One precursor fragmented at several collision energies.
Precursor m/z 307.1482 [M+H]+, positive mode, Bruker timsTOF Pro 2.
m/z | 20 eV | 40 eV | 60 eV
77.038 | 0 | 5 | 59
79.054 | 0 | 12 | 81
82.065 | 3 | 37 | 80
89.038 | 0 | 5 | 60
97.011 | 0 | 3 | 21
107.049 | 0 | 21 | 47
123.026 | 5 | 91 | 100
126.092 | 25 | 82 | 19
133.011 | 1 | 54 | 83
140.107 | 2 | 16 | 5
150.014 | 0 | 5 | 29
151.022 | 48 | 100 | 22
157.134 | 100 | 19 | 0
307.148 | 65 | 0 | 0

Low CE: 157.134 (C8H17N2O+) most intense. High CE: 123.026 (C7H7S+) most intense.
Which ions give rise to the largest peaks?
157.134 C8H17N2O+, 151.022 C8H7OS+, 150.014 C8H6OS+, 140.107 C8H14NO+, 133.011 C8H5S+, 126.092 C7H12NO+, 123.026 C7H7S+, 107.049 C7H7O+
Top-ranked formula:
C16H22N2O2S
Output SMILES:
C1CC(CC(=O)NC)CCN1C(=O)C1CC1c1ccsc1
Structure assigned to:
rac-N-methyl-2-{1-[(1R,2R)-2-(thiophen-3-yl)cyclopropanecarbonyl]piperidin-4-yl}acetamide
